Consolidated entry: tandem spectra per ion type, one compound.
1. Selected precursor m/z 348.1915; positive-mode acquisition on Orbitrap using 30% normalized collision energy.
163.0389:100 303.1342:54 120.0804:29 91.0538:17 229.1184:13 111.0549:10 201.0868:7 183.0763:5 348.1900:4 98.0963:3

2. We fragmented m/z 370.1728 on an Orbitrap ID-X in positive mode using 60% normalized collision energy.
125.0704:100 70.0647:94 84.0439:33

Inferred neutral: 347.1842 from 348.1915 as [M+H]+, 347.1836 from 370.1728 as [M+Na]+
Formula	C18H25N3O4
Fragments	from the [M+H]+ precursor, 303.1342 C16H19N2O4+; 163.0389 C9H7O3+; 120.0804 C8H10N+; 111.0549 C5H7N2O+; 91.0538 C7H7+
Smiles	CN(C)C(=O)N1CCC(CNC(=O)c2cccc3c2OCCO3)CC1
